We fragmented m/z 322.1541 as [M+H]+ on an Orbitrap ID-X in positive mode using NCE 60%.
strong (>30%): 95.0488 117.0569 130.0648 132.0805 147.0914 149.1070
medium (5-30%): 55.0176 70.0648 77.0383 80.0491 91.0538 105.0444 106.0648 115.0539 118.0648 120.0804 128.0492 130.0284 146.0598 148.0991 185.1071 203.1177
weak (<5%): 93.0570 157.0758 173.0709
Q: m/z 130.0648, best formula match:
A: C9H8N+
Q: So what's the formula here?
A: C19H19N3O2
Q: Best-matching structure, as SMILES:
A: O=C(C1CC(c2ccccc2)=NO1)N1CCCC1c1cccnc1
